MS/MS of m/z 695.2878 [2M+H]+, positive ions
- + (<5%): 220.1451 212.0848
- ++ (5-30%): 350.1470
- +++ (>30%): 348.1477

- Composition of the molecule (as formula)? C18H22ClN3O2
- Precursor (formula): C36H45Cl2N6O4+
- What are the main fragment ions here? 348.1477 C18H23ClN3O2+; 220.1451 C12H18N3O+
- Molecular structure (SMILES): Cc1n[nH]c(C)c1CC(=O)N1CCCC(Oc2ccccc2Cl)C1
- Which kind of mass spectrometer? Bruker timsTOF Pro 2
- Energy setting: 40 eV
- Collision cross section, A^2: 260.3
